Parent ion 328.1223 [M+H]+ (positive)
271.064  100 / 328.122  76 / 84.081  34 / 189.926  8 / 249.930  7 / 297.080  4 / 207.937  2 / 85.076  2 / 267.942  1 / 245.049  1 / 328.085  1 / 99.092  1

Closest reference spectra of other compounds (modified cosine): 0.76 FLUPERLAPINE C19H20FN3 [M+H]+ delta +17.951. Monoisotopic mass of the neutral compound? 327.1138. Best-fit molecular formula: C18H18ClN3O. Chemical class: Organoheterocyclic compounds > Benzoxazepines > Dibenzoxazepines. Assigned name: loxapine. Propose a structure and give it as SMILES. CN1CCN(C2=Nc3ccccc3Oc3ccc(Cl)cc32)CC1. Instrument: Orbitrap ID-X. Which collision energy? NCE 20%.
